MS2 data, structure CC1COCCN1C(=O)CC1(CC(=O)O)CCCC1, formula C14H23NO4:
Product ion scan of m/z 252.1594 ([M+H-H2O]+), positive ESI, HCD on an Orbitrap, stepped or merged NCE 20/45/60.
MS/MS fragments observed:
data <- data.frame(mz = c(42.034, 44.049, 59.049, 67.054, 70.028, 72.044, 79.054, 81.070, 95.085, 100.075, 102.091, 109.064, 128.070, 194.117, 210.148, 224.164, 252.159),
  intensity = c(6, 3, 3, 3, 43, 20, 4, 13, 6, 2, 18, 15, 13, 4, 2, 13, 100))
